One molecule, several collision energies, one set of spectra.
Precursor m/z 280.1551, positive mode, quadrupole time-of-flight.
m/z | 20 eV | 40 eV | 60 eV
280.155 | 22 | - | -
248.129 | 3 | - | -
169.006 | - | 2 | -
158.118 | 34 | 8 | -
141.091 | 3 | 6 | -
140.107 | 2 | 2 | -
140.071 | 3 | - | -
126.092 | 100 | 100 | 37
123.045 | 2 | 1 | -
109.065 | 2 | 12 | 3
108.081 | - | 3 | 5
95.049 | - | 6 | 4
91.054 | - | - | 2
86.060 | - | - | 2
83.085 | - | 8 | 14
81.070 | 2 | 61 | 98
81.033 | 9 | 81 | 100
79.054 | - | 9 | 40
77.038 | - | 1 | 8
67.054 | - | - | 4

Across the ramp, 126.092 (C7H12NO+) is the base peak at the low end and 81.033 (C5H5O+) at the high end.
What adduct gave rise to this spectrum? [M+H]+. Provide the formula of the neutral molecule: C15H21NO4. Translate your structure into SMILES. COC(=O)C1CCCC(NC(=O)CCc2ccco2)C1.
